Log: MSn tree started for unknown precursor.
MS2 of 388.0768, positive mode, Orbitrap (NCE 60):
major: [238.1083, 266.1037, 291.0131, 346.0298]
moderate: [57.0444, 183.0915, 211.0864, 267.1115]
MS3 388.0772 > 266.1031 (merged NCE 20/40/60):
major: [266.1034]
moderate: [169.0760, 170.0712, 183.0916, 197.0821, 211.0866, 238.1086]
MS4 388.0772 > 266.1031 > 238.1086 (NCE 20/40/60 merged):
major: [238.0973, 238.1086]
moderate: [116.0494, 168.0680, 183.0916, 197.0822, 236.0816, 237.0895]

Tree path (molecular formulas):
C17H19BrN5O+ -(C3H7Br)-> C14H12N5O+ -(CO)-> C13H12N5+
1. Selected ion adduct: [M+H]+
2. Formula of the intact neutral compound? C17H18BrN5O
3. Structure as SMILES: CC(C)n1nc(C)nc1-c1cn2c(n1)-c1ccc(Br)cc1OCC2
